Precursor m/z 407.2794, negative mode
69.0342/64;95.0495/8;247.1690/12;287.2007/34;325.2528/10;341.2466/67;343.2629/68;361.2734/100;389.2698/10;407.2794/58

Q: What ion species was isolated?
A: [M-H]-
Q: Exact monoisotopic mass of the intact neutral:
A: 408.2876
Q: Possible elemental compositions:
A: C19H41ClN4O3 (-0.1 ppm), C22H42F2O2S (-1.7 ppm), C24H40O5 (-2.2 ppm), C15H34F2N10O (-4.5 ppm); 16 CHNOPSFCl formulas within 5 ppm
Q: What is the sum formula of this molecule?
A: C24H40O5
Q: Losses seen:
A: CH2O2 (formic acid (or H2O + CO)) to 361.2734
Q: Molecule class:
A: Bile acids, alcohols and derivatives
Q: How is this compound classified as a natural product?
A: Terpenoids; Steroids
Q: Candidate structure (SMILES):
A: CC(CCC(=O)O)C1CCC2C3C(O)CC4CC(O)CCC4(C)C3CC(O)C12C
Q: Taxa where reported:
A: Homo sapiens, Caenorhabditis elegans
Q: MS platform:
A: Orbitrap ID-X
Q: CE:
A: NCE 60%
